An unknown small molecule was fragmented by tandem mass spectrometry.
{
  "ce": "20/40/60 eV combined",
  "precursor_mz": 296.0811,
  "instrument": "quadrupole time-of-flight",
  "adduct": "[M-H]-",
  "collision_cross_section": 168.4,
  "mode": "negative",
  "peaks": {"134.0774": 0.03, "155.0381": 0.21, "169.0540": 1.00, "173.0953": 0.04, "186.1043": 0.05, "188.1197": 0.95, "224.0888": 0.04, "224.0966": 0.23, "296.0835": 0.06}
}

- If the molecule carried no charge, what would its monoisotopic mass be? 297.0880
- Report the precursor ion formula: C13H15ClN3O3-
- Which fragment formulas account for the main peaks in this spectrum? 224.0966 C11H15ClN3-; 188.1197 C11H14N3-; 186.1043 C11H12N3-; 155.0381 C7H8ClN2-
- Determine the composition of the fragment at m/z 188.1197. C11H14N3-
- How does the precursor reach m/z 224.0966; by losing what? C2O3
- Anyone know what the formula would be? C13H16ClN3O3
- double_bond_equivalents: 7
- Which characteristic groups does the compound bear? carboxylic acid, amide, pyrimidine, aryl chloride
- SMILES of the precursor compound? CC(C)c1ncc(Cl)c(C(=O)N(CC(=O)O)C2CC2)n1
